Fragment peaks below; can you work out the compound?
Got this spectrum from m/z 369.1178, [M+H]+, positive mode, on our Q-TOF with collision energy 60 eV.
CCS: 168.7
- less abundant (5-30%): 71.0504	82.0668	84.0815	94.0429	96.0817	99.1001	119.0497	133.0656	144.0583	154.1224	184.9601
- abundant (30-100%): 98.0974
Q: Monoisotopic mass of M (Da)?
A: 368.1099
Q: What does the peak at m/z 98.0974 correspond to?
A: C6H12N+
Q: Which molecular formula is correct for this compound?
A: C17H25BrN2O2
Q: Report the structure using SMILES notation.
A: CNCC1CCCN(C(=O)CCCOc2ccccc2Br)C1
